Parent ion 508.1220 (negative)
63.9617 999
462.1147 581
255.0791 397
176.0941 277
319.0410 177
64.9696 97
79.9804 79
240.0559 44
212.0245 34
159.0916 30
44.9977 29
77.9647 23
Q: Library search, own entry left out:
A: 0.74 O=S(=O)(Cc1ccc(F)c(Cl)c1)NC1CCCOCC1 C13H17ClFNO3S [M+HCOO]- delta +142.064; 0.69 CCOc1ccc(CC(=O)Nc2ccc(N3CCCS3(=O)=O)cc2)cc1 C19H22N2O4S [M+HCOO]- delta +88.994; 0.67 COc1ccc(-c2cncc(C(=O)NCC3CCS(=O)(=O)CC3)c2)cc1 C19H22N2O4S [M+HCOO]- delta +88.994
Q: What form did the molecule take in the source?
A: [M+HCOO]-
Q: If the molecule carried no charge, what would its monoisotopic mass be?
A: 463.1236
Q: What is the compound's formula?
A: C21H25N3O5S2
Q: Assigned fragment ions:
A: 462.1147 C21H24N3O5S2-, 64.9696 HO2S-
Q: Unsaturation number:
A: 11
Q: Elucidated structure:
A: c1cccc2c(CCNS(=O)(=O)c3cc(N4CCCCS4(=O)=O)ccc3OC)c[nH]c12
Q: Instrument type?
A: Orbitrap ID-X
Q: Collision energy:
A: stepped or merged NCE 15/20/60
